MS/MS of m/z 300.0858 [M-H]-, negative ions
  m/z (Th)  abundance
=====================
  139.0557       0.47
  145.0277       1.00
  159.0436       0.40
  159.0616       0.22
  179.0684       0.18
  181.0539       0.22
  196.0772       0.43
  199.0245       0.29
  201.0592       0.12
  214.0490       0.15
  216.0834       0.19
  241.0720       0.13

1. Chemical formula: C14H14F3NO3
2. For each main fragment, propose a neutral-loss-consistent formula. 216.0834 C13H11FNO-, 199.0245 C9H4F3NO-, 196.0772 C13H10NO-, 159.0436 C8H6F3-, 145.0277 C7H4F3-
3. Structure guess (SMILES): CN(Cc1cccc(C(F)(F)F)c1)C(=O)C1(C(=O)O)CC1
4. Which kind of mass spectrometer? Bruker timsTOF Pro 2
5. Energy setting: 40 eV
6. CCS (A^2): 167.8
